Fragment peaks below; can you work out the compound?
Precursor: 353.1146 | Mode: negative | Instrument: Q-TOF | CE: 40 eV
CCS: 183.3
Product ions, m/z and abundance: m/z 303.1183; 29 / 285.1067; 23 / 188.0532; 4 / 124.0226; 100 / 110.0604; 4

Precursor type [M-H]-; M(neutral) = 353.1146 + 1.0073 = 354.1219 Da.
Neutral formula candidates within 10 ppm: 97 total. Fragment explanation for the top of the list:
C10H20F2N8S2 -0.5 ppm, 100%
C17H20F2N2O2S +1.5 ppm, 100%
C14H19ClF4N4 -4.4 ppm, 100%
C10H20F2N8S2 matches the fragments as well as C17H20F2N2O2S; still, the formula is C17H20F2N2O2S (+1.5 ppm, RDBE 8).
Can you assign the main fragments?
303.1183 C16H19N2O2S-, loss of CF2
285.1067 C16H17N2OS-, loss of CH2F2O
124.0226 C6H6NS-, loss of C11H13F2NO2
110.0604 C6H8NO-, loss of C11H11F2NOS
All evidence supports C17H20F2N2O2S with the connectivity C1CN(C(=O)C2CC2)CCC1C(=O)Nc1ccccc1SC(F)F.
